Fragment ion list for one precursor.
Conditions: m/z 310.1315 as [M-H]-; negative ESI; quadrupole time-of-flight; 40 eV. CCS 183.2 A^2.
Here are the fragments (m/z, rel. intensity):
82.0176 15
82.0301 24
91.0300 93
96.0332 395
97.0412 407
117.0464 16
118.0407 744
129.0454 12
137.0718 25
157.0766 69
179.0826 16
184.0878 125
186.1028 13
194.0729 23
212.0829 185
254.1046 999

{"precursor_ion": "C16H16N5O2-", "fragments": "254.1046 C13H12N5O-, 212.0829 C12H10N3O-, 184.0878 C11H10N3-, 157.0766 C10H9N2-, 118.0407 C6H4N3-, 97.0412 C4H5N2O-, 91.0300 C5H3N2-", "formula": "C16H17N5O2", "groups": "amide, nitrile, pyridine, piperidine", "smiles": "Cc1cc(NC(=O)C2CCN(c3ccc(C#N)cn3)CC2)no1"}
